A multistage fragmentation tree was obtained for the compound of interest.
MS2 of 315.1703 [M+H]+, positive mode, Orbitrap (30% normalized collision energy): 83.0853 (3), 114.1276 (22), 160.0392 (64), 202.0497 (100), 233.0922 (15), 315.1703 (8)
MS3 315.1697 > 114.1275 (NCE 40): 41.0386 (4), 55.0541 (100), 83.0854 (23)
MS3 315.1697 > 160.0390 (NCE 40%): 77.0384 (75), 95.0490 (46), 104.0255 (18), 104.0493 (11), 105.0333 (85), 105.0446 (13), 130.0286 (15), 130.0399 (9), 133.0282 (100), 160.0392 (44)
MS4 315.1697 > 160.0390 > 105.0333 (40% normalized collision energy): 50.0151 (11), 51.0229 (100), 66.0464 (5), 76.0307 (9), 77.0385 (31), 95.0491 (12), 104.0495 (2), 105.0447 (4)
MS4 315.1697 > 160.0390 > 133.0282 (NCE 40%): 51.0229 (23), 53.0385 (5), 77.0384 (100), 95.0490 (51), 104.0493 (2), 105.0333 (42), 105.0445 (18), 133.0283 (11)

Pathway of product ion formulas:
C18H23N2O3+ -(C11H7NO3)-> C7H16N+
C18H23N2O3+ -(C9H17NO)-> C9H6NO2+ -(C2HNO)-> C7H5O+
C18H23N2O3+ -(C9H17NO)-> C9H6NO2+ -(CHN)-> C8H5O2+
- Assigned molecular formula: C18H22N2O3
- Which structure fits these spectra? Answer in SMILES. CN(C(=O)CCN1C(=O)c2ccccc2C1=O)C1CCCCC1
- Name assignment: N-cyclohexyl-3-(1,3-dioxo-1,3-dihydro-2H-isoindol-2-yl)-N-methylpropanamide
